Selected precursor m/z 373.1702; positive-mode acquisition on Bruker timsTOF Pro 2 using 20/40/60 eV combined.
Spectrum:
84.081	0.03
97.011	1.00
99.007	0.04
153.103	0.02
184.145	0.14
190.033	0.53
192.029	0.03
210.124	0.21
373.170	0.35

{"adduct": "[M+H]+", "formula": "C19H24N4O2S", "smiles": "O=C(c1cccn1Cc1cccs1)N1CCCC(N2CCNCC2=O)C1"}
